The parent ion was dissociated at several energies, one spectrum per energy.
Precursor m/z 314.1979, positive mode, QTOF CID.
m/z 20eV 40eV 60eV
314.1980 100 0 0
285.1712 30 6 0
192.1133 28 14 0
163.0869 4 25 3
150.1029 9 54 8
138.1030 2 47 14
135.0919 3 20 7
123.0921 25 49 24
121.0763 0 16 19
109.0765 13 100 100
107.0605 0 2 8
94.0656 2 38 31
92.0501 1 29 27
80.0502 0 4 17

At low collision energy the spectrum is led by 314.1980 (C17H24N5O+); at high energy, 109.0765 (C6H9N2+) takes over.
Q: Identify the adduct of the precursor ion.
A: [M+H]+
Q: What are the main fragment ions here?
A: 285.1712 C16H21N4O+; 192.1133 C10H14N3O+; 163.0869 C9H11N2O+; 150.1029 C8H12N3+; 138.1030 C7H12N3+; 135.0919 C8H11N2+; 123.0921 C7H11N2+; 121.0763 C7H9N2+
Q: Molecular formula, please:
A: C17H23N5O
Q: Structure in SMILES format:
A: Cc1c(C2CNCC2C(=O)N(C)Cc2cccnc2)cnn1C
Q: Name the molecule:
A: (3R,4S)-4-(1,5-dimethyl-1H-pyrazol-4-yl)-N-methyl-N-[(pyridin-3-yl)methyl]pyrrolidine-3-carboxamide
